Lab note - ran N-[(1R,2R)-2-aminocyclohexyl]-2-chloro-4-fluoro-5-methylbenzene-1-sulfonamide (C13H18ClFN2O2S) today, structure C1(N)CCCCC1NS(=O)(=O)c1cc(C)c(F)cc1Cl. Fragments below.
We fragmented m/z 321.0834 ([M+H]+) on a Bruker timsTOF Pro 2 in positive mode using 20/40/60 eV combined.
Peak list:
tall, >30%: m/z 81.0712 [C6H9+],98.0975 [C6H12N+],143.0064 [C7H5ClF+],206.9683 [C7H5ClFO2S+],304.0572 [C13H16ClFNO2S+],321.0838 [C13H19ClFN2O2S+]
medium, 5-30%: m/z 79.0556,107.0303 [C7H4F+],159.0013,171.0126,223.9948 [C7H8ClFNO2S+],235.9947 [C8H8ClFNO2S+]
short, <5%: m/z 77.0402,95.0299 [C6H4F+],96.0814 [C6H10N+],116.9909,131.0065 [C6H5ClF+],190.9733 [C7H5ClFOS+]
Ion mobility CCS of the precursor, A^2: 171.8
